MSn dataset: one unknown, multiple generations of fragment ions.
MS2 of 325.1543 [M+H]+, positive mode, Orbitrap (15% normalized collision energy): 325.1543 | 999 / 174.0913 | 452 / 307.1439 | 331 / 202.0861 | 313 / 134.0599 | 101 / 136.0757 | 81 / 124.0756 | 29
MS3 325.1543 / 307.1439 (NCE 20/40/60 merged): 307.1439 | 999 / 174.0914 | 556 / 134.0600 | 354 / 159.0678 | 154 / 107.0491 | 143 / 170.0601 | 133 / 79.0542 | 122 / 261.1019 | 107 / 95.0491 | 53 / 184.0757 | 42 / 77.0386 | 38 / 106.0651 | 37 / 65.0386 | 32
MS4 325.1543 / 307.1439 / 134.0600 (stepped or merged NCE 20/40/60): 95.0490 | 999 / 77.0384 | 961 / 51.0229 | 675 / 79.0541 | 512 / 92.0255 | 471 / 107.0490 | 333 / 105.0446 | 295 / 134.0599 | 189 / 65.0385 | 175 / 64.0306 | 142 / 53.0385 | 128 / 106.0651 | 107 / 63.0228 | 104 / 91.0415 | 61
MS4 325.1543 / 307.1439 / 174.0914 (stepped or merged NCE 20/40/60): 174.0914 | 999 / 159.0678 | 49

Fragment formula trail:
C19H21N2O3+, minus H2O gives C19H19N2O2+, minus C11H11NO gives C8H8NO+
C19H21N2O3+, minus H2O gives C19H19N2O2+, minus C8H7NO gives C11H12NO+
1. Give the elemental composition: C19H20N2O3
2. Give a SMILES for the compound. COc1ccccc1NC1C=CC(=O)C1Nc1ccccc1OC
3. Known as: 4,5-bis(2-methoxyanilino)-2-cyclopenten-1-one
